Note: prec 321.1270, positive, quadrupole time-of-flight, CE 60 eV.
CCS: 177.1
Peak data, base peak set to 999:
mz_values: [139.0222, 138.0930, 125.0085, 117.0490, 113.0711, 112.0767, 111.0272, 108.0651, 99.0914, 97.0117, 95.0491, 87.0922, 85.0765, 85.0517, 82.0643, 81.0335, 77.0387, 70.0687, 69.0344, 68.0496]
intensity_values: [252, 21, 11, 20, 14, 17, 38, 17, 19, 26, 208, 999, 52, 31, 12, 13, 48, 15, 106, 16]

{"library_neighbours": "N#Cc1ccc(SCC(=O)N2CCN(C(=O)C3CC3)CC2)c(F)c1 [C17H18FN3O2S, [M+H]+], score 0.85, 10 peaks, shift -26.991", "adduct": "[M+H]+", "formula": "C16H20N2O3S", "precursor_ion": "C16H21N2O3S+", "fragments": "139.0222 C7H7OS+, 95.0491 C6H7O+, 87.0922 C4H11N2+, 85.0765 C4H9N2+, 69.0344 C4H5O+", "groups": "amide; phenol; thioether; benzene ring; piperazine", "smiles": "O=C(CSc1ccc(O)cc1)N1CCN(C(=O)C2CC2)CC1"}
